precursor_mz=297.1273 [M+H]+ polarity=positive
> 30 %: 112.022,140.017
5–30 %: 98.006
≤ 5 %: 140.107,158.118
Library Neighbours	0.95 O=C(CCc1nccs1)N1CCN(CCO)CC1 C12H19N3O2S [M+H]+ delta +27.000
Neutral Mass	296.1195
Formula	C14H20N2O3S
Fragments	140.107 C8H14NO+; 140.017 C6H6NOS+; 112.022 C5H6NS+; 98.006 C4H4NS+
Groups	carboxylic acid, amide, piperidine, thiazole
Smiles	O=C(O)CCC1CCCCN1C(=O)CCc1nccs1
Name	3-{1-[3-(1,3-thiazol-2-yl)propanoyl]piperidin-2-yl}propanoic acid
Instrument	Bruker timsTOF Pro 2
Collision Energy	40 eV
